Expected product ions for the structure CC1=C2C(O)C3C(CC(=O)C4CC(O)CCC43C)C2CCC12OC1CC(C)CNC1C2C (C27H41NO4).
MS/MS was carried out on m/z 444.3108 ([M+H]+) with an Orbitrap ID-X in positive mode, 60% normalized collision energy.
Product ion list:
strong (>30%): 114.0909 [C6H12NO+] 109.1008 [C8H13+] 67.0539 [C5H7+] 84.0804 [C5H10N+] 85.0644 [C5H9O+] 81.0695 [C6H9+]
medium (5-30%): 157.1007 [C12H13+] 93.0695 [C7H9+] 126.1272 [C8H16N+] 102.0909 [C5H12NO+] 197.1321 [C15H17+] 145.1009 [C11H13+] 133.1007 [C10H13+] 159.1165 [C12H15+] 171.1166 [C13H15+] 96.0803 [C6H10N+] 112.0753 [C6H10NO+] 107.0851 [C8H11+] 105.0695 [C8H9+] 70.0649 [C4H8N+]
